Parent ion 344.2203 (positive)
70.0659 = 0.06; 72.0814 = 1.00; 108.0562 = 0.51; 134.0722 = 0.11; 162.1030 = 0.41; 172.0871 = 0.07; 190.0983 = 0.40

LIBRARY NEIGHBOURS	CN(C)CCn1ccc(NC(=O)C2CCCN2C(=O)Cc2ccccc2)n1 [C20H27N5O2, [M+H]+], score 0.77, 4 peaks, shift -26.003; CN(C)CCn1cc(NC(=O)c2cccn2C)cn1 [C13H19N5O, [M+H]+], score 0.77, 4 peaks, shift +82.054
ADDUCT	[M+H]+
FORMULA	C17H25N7O
FRAGMENTS	162.1030 C9H12N3+, 108.0562 C5H6N3+, 72.0814 C4H10N+
SMILES	CN(C)CCn1ccc(NC(=O)C2CCN(c3cnccn3)CC2)n1
INSTRUMENT	Bruker timsTOF Pro 2
COLLISION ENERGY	40 eV
CCS	182.8
